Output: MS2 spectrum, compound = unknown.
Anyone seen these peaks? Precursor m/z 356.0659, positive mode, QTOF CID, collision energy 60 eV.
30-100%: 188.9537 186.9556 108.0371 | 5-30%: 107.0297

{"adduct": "[M+H]+", "neutral_mass": "355.0583", "precursor_ion": "C16H20BrFNO2+", "fragments": "186.9556 C7H5BrF+, 108.0371 C7H5F+, 107.0297 C7H4F+", "formula": "C16H19BrFNO2", "rdbe": "7", "groups": "carboxylic acid, tertiary amine, benzene ring, pyrrolidine, aryl fluoride, aryl bromide", "smiles": "O=C(O)C1CC2CCCCC2N1Cc1ccc(Br)cc1F", "name": "1-[(4-bromo-2-fluorophenyl)methyl]-octahydro-1H-indole-2-carboxylic acid"}
